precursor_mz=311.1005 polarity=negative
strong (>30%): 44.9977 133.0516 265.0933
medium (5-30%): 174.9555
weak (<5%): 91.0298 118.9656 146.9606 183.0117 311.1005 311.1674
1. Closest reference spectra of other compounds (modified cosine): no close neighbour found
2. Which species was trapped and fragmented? [M+HCOO]-
3. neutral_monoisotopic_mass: 266.1015
4. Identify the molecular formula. C11H14N4O4
5. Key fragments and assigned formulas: 265.0933 C11H13N4O4-; 133.0516 C6H5N4-
6. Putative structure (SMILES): Nc1ncnc2c1ccn2C1OC(CO)C(O)C1O
7. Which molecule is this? tubercidin
8. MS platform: Orbitrap ID-X
9. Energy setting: NCE 15/20/60 merged
